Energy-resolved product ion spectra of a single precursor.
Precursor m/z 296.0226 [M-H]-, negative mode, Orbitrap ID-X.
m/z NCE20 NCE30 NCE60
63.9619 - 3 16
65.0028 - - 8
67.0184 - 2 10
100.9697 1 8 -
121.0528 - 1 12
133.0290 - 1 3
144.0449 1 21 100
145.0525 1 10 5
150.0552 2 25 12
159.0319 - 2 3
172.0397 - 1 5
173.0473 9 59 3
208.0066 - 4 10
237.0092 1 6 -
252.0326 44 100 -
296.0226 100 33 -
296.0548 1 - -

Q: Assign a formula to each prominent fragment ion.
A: 252.0326 C11H10NO4S-, 150.0552 C8H8NO2-, 121.0528 C7H7NO-, 63.9619 O2S-
Q: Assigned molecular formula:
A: C12H11NO6S
Q: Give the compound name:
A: 2-(furan-3-sulfonamido)-4-methoxybenzoic acid
Q: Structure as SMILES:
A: COc1ccc(C(=O)O)c(NS(=O)(=O)c2ccoc2)c1
